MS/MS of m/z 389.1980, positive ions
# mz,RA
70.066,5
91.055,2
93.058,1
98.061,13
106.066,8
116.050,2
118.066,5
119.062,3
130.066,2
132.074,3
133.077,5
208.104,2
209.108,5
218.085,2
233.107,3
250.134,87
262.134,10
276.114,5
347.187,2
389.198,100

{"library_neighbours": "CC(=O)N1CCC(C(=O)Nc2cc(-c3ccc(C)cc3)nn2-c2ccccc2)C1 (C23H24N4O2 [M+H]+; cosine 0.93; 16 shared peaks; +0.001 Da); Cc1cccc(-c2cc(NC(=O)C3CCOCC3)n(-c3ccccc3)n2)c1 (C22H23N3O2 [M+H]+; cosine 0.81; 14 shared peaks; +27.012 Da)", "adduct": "[M+H]+", "formula": "C23H24N4O2", "smiles": "CC(=O)N1CCC(C(=O)Nc2cc(-c3cccc(C)c3)nn2-c2ccccc2)C1", "instrument": "Bruker timsTOF Pro 2", "collision_energy": "stepped 20/40/60 eV", "ccs": "198.5"}
